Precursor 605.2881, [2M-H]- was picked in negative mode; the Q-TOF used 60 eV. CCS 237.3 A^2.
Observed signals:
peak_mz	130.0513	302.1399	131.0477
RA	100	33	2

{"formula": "C17H21NO4", "fragments": "302.1399 C17H20NO4-, 130.0513 C5H8NO3-", "smiles": "C1CCc2ccccc2C1CC(=O)N1CCOC(C(=O)O)C1"}
